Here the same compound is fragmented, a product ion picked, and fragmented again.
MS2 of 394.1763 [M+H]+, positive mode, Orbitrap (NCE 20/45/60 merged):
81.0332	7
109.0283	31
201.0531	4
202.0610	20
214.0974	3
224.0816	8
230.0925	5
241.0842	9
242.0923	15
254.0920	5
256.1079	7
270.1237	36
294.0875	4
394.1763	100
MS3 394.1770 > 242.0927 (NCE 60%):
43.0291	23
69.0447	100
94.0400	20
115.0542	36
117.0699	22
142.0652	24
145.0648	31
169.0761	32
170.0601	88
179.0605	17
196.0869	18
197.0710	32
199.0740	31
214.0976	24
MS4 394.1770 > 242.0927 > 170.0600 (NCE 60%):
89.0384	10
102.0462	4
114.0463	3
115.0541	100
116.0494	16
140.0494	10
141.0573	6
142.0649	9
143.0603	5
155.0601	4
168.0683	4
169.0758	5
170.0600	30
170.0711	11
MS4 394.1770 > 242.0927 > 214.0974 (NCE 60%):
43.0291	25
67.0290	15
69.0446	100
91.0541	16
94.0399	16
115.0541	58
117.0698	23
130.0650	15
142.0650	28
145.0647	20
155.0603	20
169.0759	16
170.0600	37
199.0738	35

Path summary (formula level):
C22H24N3O4+ -(C9H12O2)-> C13H12N3O2+ -(CO)-> C12H12N3O+
Question: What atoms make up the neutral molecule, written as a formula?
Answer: C22H23N3O4
Question: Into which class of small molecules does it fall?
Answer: Organoheterocyclic compounds > Diazines > Pyrimidines and pyrimidine derivatives
Question: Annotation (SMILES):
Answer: C=C(C)COc1ccc(-c2nc(N)ncc2Oc2ccccc2OCC)c(O)c1
